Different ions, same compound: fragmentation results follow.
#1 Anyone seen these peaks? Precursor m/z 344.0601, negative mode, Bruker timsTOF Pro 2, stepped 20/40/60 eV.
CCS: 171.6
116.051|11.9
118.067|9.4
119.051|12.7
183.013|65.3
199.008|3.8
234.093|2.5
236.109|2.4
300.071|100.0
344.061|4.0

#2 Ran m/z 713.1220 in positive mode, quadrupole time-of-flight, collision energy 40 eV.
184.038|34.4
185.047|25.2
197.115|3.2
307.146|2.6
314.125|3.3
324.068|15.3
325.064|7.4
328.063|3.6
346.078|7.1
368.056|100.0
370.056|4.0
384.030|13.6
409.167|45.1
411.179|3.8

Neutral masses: 345.0674 from 344.0601 as [M-H]-; 345.0664 from 713.1220 as [2M+Na]+.
Q: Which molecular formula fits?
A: C17H15NO5S
Q: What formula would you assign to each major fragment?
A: from the [M-H]- precursor, 300.071 C16H14NO3S-; 183.013 C8H7O3S-; 119.051 C8H7O-; 118.067 C8H8N-; 116.051 C8H6N-
Q: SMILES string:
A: O=C(O)c1cccc2c1N(S(=O)(=O)c1ccc3c(c1)CCO3)CC2
